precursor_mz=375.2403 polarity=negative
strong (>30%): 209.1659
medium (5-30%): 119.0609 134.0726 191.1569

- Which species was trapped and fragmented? [M+HCOO]-
- Which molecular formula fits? C19H30N4O
- Annotate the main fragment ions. 209.1659 C12H21N2O-; 191.1569 C12H19N2-; 134.0726 C7H8N3-; 119.0609 C7H7N2-
- Best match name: 1-{spiro[5.5]undecan-3-yl}-3-(4,5,6,7-tetrahydro-1H-indazol-6-yl)urea
- Annotated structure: O=C(NC1CCC2(CCCCC2)CC1)NC1CCc2cn[nH]c2C1
- Instrument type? Bruker timsTOF Pro 2
- CE: 40 eV
- CCS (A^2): 203.5
